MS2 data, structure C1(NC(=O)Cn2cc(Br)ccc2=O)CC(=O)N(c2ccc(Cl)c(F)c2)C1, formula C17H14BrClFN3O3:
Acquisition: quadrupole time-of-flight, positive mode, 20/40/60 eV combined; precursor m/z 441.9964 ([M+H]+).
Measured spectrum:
Peak: 185.955 / 100 <C6H5BrNO+>, Peak: 213.950 / 51, Peak: 222.090 / 36, Peak: 214.944 / 29, Peak: 158.095 / 6
CCS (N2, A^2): 197.2
